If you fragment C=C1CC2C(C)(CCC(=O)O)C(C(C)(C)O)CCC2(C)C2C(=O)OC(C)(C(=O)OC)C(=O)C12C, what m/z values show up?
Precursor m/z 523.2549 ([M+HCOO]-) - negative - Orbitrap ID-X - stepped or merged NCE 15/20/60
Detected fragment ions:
strong (>30%): 477.247
medium (5-30%): 361.236 341.210 287.163 283.168 243.174 181.050 85.029 71.013 59.013 57.034
weak (<5%): 329.173
